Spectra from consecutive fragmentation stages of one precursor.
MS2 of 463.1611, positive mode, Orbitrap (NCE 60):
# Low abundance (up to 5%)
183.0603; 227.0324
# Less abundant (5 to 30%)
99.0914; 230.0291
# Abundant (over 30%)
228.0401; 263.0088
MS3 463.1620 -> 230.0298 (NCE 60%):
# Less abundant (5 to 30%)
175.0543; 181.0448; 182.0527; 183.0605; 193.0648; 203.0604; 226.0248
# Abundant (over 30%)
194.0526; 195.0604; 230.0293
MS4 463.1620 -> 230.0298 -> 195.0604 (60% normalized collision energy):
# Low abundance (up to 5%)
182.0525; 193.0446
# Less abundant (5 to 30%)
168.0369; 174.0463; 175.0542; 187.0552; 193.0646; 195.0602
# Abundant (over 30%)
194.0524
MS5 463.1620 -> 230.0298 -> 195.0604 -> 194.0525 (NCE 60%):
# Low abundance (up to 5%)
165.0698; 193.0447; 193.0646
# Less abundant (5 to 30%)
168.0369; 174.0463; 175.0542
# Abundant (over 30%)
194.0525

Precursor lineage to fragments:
C24H29ClFN2O2S+ -(C10H21N2O2S)-> C14H8ClF+ -(Cl)-> C14H8F+ -(H)-> C14H7F+
adduct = [M+H]+
formula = C24H28ClFN2O2S
smiles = Fc1ccc2c(c1)Sc1ccc(Cl)cc1CC2N1CCN(CCC2OCCCO2)CC1
